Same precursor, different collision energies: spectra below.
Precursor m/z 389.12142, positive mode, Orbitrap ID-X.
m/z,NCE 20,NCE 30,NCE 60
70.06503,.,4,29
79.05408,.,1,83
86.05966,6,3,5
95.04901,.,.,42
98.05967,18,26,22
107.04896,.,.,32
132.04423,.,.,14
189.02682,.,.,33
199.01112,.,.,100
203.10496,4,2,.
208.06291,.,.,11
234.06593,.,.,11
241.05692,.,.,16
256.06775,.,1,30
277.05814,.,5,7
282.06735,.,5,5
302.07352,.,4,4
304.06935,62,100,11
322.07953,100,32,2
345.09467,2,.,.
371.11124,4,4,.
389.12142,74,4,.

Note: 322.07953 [C15H11F3N3O2+] is the top peak at low CE, replaced by 199.01112 [C8H2F3N2O+] once the energy is high.
Adduct	[M+H]+
Fragments	322.07953 C15H11F3N3O2+, 304.06935 C15H9F3N3O+, 256.06775 C14H8F2N3+, 234.06593 C14H8N3O+, 199.01112 C8H2F3N2O+, 189.02682 C7H4F3N2O+, 132.04423 C8H6NO+, 98.05967 C5H8NO+
Formula	C19H15F3N4O2
Smiles	N#Cc1cc(C(=O)Nc2cccc(CN3CCCC3=O)c2)cnc1C(F)(F)F
